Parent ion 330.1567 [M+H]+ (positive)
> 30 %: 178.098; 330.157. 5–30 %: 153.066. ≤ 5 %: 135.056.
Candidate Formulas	C9H25ClN7O2P (-0.5 ppm), C11H22F3N5OS (-0.9 ppm), C13H20FN5O4 (-1.5 ppm), C16H19N5O3 (+1.9 ppm); 40 CHNOPSFCl formulas within 10 ppm
Formula	C16H19N5O3
Fragments	178.098 C9H12N3O+, 153.066 C7H9N2O2+
Smiles	CNC(=O)c1cc(OC2CCN(c3nccc(OC)n3)C2)ccn1
Name	4-{[1-(4-methoxypyrimidin-2-yl)pyrrolidin-3-yl]oxy}-N-methylpyridine-2-carboxamide
Instrument	Bruker timsTOF Pro 2
Collision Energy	20 eV
Ccs	171.9
